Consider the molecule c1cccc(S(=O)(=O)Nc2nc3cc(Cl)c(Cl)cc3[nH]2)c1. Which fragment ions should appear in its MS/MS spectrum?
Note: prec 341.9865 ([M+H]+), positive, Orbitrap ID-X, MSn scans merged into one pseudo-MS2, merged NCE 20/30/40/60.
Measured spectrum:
76.018=6
95.049=3
103.029=3
111.995=3
123.995=15
139.006=32
146.964=2
166.017=28
200.986=100
341.986=23
